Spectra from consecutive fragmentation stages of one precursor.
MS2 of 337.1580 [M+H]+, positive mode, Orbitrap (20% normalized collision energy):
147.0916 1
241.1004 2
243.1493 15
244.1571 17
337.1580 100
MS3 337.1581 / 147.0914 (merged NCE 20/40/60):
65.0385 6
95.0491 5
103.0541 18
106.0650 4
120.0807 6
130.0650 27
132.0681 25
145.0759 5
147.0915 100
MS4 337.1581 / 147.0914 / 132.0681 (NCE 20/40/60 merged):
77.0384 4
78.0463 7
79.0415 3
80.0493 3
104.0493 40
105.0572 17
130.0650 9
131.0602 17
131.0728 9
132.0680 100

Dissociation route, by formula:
C17H25N2O3S+, minus C8H14O3S gives C9H11N2+, minus CH3 gives C8H8N2+
FORMULA: C17H24N2O3S
SMILES: C1CCC(C(=O)Nc2ccc3c(c2)N(S(=O)(=O)CC)CCC3)C1
